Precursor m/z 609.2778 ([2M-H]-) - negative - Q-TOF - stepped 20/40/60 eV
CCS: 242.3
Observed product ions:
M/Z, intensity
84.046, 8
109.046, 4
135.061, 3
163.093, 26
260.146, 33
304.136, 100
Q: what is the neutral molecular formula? C17H20FNO3
Write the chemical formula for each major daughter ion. 163.093 C11H12F-, 109.046 C7H6F-, 84.046 C4H6NO-
Output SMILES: O=C(O)C1(C(=O)N2CCC(Cc3cccc(F)c3)CC2)CC1
